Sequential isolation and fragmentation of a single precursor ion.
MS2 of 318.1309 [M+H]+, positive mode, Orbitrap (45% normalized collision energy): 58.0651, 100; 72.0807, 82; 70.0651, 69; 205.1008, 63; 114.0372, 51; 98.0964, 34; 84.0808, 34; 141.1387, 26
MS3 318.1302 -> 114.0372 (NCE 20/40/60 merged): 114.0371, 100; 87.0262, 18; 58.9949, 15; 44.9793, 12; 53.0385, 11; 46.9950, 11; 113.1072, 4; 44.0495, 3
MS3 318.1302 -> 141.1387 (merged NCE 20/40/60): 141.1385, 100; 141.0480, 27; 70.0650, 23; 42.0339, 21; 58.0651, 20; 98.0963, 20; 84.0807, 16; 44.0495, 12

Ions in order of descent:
C13H24N3O2S2+ -(C8H16N2O2S)-> C5H8NS+
C13H24N3O2S2+ -(C5H7NO2S2)-> C8H17N2+
1. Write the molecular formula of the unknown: C13H23N3O2S2
2. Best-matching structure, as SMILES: CCC1CN(C)CCCN1S(=O)(=O)c1nc(C)c(C)s1
